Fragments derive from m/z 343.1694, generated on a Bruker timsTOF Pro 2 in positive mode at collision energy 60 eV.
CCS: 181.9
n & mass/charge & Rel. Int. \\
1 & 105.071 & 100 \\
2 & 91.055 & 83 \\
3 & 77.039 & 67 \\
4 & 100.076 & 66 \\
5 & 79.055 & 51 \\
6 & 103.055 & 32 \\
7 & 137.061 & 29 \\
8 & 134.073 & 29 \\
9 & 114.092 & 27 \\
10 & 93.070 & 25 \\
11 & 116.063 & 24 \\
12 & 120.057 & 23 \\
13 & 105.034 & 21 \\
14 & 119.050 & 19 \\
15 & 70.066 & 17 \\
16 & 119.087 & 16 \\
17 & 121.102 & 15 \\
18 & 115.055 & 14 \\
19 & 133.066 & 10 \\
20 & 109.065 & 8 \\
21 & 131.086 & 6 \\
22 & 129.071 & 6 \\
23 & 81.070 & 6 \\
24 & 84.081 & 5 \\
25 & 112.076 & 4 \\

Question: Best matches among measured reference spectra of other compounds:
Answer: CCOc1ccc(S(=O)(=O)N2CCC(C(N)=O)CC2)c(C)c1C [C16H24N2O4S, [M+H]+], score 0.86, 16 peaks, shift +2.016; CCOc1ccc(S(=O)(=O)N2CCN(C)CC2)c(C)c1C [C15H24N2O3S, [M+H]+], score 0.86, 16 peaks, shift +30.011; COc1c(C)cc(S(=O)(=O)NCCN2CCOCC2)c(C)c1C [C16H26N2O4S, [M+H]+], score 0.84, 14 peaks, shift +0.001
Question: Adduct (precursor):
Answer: [M+H]+
Question: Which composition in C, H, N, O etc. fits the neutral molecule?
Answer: C16H26N2O4S
Question: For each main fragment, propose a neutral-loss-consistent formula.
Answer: 105.071 C8H9+; 100.076 C5H10NO+; 91.055 C7H7+; 79.055 C6H7+; 77.039 C6H5+
Question: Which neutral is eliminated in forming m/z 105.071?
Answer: C8H18N2O4S
Question: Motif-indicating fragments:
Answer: 100.076 = methylene-morpholinium, 77.039 = phenyl
Question: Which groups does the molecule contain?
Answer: tertiary amine, sulfonamide, benzene ring, morpholine
Question: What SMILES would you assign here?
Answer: CCOc1ccc(S(=O)(=O)NCCN2CCOCC2)c(C)c1C
